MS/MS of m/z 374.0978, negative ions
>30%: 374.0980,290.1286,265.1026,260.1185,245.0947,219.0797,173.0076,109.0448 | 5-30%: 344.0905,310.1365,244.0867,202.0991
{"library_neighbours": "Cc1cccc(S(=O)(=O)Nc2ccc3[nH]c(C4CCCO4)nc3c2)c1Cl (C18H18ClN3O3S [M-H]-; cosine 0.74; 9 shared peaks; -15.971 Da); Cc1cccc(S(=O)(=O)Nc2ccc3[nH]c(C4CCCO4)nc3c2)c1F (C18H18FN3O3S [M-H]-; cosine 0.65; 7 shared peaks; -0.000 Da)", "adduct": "[M-H]-", "candidate_formulas": "C18H18FN3O3S (-0.6 ppm), C13H25Cl2FN3O2P (+1.4 ppm), C14H21ClF3NO5 (-2.6 ppm), C11H15F2N9O2S (+3.5 ppm), C18H18F5NS (-7.8 ppm); 119 CHNOPSFCl formulas within 10 ppm", "formula": "C18H18FN3O3S", "fragments": "344.0905 C17H15FN3O2S-; 202.0991 C11H12N3O-; 173.0076 C7H6FO2S-", "rdbe": "11", "smiles": "S(=O)(=O)(Nc1ccc2[nH]c(C3CCCO3)nc2c1)c1c(C)cccc1F", "instrument": "Bruker timsTOF Pro 2", "collision_energy": "40 eV", "ccs": "190.2"}
